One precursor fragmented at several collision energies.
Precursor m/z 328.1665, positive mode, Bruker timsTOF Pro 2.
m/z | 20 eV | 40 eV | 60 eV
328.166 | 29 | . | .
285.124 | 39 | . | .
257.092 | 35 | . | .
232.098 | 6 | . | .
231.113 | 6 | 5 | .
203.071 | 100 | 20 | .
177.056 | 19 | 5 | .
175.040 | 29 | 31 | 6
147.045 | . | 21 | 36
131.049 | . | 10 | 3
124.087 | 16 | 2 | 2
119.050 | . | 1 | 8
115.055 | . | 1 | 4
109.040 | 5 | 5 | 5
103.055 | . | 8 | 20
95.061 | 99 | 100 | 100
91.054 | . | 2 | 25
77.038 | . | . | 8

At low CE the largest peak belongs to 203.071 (C12H11O3+); by high CE, 95.061 (C5H7N2+) is largest.
Adduct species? [M+H]+
Main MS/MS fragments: 203.071 C12H11O3+; 177.056 C10H9O3+; 175.040 C10H7O3+; 147.045 C9H7O2+; 124.087 C6H10N3+; 103.055 C8H7+; 95.061 C5H7N2+; 91.054 C7H7+
Anyone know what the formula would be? C18H21N3O3
Structure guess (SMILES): CCOc1cccc2c1OCC(C(=O)N(C)Cc1cnn(C)c1)=C2
Q: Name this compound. 8-ethoxy-N-methyl-N-[(1-methyl-1H-pyrazol-4-yl)methyl]-2H-chromene-3-carboxamide
